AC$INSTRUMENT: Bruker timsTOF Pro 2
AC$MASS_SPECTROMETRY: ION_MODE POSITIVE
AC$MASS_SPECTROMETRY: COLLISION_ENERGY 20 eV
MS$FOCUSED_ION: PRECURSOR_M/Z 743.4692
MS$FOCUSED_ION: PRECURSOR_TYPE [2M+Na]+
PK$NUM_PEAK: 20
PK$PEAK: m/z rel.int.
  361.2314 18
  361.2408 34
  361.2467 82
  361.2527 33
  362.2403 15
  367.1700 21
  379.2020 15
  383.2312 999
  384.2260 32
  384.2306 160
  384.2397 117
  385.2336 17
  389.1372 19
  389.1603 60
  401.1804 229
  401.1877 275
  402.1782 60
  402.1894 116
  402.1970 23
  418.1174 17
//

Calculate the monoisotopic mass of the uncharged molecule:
360.2413
Molecular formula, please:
C21H32N2O3
Note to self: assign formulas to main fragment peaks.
383.2312 C21H32N2NaO3+
